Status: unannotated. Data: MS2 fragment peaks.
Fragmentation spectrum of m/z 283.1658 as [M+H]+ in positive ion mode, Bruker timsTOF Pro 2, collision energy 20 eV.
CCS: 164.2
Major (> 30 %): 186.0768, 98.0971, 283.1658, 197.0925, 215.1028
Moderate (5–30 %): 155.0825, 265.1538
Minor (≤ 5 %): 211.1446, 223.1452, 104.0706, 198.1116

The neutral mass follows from [M+H]+ as 283.1658 - 1.0073 = 282.1585 Da.
10 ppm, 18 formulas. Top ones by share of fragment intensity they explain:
C14H22N2O4 +2.0 ppm, 100%
C12H24F2N2OS +2.8 ppm, 91%
C8H23N6O3P +5.7 ppm, 95%
The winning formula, C14H22N2O4, shows a +2.0 ppm deviation and RDBE 5.
Explaining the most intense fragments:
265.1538 C14H21N2O3+, loss of water (H2O)
223.1452 C12H19N2O2+, loss of acetic acid (C2H4O2)
215.1028 C9H15N2O4+, loss of C5H8
211.1446 C11H19N2O2+, loss of C3H4O2
197.0925 C9H13N2O3+, loss of C5H10O
186.0768 C8H12NO4+, loss of C6H11N
155.0825 C7H11N2O2+, loss of C7H12O2
104.0706 C4H10NO2+, loss of C10H13NO2
98.0971 C6H12N+, loss of C8H11NO4
What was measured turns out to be CN(CCC(=O)O)C(=O)C1CC(=O)N(C2CCCC2)C1, i.e. C14H22N2O4.
